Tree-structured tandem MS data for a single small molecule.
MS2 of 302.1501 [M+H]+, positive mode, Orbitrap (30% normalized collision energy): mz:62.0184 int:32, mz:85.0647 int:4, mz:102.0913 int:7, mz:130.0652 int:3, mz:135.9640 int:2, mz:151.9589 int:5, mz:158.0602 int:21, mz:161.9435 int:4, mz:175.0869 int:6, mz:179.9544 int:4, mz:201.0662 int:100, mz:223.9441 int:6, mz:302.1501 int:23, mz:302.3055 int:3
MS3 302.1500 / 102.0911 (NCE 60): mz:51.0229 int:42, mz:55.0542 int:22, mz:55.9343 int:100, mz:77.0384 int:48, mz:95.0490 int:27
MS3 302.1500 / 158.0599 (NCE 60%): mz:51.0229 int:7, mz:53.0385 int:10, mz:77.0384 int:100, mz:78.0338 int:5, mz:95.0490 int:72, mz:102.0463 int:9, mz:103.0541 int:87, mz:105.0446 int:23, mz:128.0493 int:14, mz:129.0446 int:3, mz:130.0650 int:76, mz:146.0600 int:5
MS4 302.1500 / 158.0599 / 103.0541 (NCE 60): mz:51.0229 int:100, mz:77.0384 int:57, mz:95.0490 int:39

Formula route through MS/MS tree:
C16H20N3O3+, minus C11H8N2O2 gives C5H12NO+
C16H20N3O3+, minus C6H12N2O2 gives C10H8NO+, minus C2HNO gives C8H7+
formula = C16H19N3O3
smiles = N(C(=O)NCc1cccnc1-c1ccco1)C1CCOCC1
